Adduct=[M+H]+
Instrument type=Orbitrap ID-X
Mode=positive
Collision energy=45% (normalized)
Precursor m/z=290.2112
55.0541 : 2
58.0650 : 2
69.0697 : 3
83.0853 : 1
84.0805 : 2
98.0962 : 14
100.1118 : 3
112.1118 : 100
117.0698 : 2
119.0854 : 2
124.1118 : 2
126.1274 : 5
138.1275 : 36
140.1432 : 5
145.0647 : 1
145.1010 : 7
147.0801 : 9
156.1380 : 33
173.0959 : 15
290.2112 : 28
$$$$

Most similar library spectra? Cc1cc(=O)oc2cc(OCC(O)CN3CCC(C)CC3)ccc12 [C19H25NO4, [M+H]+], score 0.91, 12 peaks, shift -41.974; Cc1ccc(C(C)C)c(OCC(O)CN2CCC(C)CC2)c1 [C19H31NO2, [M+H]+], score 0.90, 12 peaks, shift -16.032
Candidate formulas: C18H27NO2 (-0.9 ppm), C13H28ClN5 (+2.1 ppm), C11H27N7S (-3.3 ppm), C11H24FN7O (+4.4 ppm), C15H28FNO3 (-4.8 ppm)
MolecularFormula: C18H27NO2
Which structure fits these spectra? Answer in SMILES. CC1CCCN(CC(O)COc2ccc3c(c2)CCC3)C1
